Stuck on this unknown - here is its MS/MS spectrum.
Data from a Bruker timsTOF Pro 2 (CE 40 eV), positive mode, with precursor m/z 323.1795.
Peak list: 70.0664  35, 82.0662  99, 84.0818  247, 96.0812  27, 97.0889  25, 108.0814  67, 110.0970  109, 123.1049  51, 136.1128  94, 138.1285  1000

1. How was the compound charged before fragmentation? [M+H]+
2. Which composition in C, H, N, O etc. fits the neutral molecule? C17H26N2O2S
3. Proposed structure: C=C(C)CN1CCC(Nc2ccc(S(=O)(=O)CC)cc2)CC1
